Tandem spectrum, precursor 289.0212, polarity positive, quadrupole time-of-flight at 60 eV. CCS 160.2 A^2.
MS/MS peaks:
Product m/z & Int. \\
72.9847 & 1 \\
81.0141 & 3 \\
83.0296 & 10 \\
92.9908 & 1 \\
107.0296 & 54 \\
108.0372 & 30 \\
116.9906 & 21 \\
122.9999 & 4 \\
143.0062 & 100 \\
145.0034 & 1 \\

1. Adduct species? [M+H]+
2. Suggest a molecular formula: C11H10ClFN2O2S
3. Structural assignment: CS(=O)(=O)c1nccn1Cc1ccc(F)c(Cl)c1
